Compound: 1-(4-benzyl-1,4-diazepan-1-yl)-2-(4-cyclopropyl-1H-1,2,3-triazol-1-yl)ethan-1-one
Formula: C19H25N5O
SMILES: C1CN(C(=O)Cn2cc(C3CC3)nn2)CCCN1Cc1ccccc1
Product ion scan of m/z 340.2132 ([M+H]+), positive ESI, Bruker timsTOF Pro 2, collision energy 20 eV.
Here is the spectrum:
**mid-size peaks (5–30 %)** 229.1348 [C14H17N2O+] 284.1770 221.1530 91.0546 [C7H7+] 231.1497 [C14H19N2O+] 167.1186 205.1349 [C12H17N2O+] 193.1342 179.1187 96.0812 [C6H10N+] 146.0969 [C10H12N+] 140.0956
**big peaks (> 30 %)** 340.2134 [C19H26N5O+] 191.1550 [C12H19N2+] 312.2073 189.1393 [C12H17N2+]
Collision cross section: 179.7
